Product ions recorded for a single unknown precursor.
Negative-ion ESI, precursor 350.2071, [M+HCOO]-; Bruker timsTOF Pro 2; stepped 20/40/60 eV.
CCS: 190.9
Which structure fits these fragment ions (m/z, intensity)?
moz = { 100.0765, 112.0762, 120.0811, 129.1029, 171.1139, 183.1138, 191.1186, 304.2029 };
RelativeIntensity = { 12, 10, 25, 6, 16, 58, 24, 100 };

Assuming [M+HCOO]-, subtracting the adduct gives 350.2071 - 44.9982 = 305.2089 Da for the neutral.
formula_candidates=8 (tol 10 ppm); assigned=C17H27N3O2; error=-4.7 ppm; rdbe=6
Candidate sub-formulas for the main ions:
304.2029 C17H26N3O2-, loss of formic acid from the adduct (CH2O2)
191.1186 C11H15N2O-, loss of C7H13NO3
183.1138 C9H15N2O2-, loss of C9H13NO2
171.1139 C8H15N2O2-, loss of C10H13NO2
129.1029 C6H13N2O-, loss of C12H15NO3
120.0811 C8H10N-, loss of C10H18N2O4
112.0762 C6H10NO-, loss of C12H18N2O3
100.0765 C5H10NO-, loss of C13H18N2O3
Taken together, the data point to c1c(C)cc(NCCC(=O)NCCC(=O)NC(C)C)cc1C (C17H27N3O2).
